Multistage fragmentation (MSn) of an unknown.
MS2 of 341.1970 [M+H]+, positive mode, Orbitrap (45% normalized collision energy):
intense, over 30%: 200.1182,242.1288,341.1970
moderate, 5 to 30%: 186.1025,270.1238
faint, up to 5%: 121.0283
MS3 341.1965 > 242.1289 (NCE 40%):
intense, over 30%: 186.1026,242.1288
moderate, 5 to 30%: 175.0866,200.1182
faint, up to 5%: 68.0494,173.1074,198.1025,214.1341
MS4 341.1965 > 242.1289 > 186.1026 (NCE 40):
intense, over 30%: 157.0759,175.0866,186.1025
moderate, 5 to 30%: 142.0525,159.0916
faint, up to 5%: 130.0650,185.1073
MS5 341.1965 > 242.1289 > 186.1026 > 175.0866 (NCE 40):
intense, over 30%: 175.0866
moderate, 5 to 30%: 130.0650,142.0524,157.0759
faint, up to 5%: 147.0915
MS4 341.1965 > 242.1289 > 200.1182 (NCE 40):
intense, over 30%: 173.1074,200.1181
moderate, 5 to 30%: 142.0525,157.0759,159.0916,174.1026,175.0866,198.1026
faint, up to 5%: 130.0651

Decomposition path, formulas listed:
C19H25N4O2+ -(C5H9NO)-> C14H16N3O+ -(C3H4O)-> C11H12N3+
C19H25N4O2+ -(C5H9NO)-> C14H16N3O+ -(C2H2O)-> C12H14N3+
FORMULA: C19H24N4O2
SMILES: C1C(C(=O)N2CCCC2)OCCN1c1ccc2c(C)cc(C)nc2n1
